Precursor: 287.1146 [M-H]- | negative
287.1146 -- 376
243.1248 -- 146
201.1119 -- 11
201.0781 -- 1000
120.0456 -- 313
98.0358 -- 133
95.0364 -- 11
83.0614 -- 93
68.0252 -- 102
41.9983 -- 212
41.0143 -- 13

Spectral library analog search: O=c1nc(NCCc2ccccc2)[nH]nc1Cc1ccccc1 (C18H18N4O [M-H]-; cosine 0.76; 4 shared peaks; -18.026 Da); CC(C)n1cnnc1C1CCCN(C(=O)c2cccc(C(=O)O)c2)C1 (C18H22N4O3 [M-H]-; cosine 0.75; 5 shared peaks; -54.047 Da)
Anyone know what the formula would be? C14H16N4O3
Which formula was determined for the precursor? C14H15N4O3-
Interpreted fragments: 243.1248 C13H15N4O-, 201.0781 C10H9N4O-, 120.0456 C7H6NO-, 68.0252 C2H2N3-, 41.9983 CNO-
2D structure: CC(C)n1ncnc1CNC(=O)c1cccc(C(=O)O)c1
Instrument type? Orbitrap ID-X
Collision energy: merged NCE 20/30/60
